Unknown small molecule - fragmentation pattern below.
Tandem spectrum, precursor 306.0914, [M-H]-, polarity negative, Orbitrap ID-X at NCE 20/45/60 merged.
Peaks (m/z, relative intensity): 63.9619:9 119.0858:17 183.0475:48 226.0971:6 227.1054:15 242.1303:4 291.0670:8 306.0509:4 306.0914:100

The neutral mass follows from [M-H]- as 306.0914 + 1.0073 = 307.0987 Da.
26 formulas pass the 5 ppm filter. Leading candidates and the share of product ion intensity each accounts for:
C14H17N3O3S -1.3 ppm, 96%
C8H18N7O2PS +2.1 ppm, 96%
C11H18FN3O4S -5.0 ppm, 81%
Equal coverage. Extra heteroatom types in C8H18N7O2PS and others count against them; C14H17N3O3S stands (-1.3 ppm, RDBE 8).
The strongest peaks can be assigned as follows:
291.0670 C13H13N3O3S-, loss of CH3
63.9619 O2S-, loss of C14H16N3O
The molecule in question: N-((6-(furan-2-yl)pyridin-3-yl)methyl)pyrrolidine-1-sulfonamide (C14H17N3O3S), SMILES O=S(=O)(NCc1ccc(-c2ccco2)nc1)N1CCCC1.
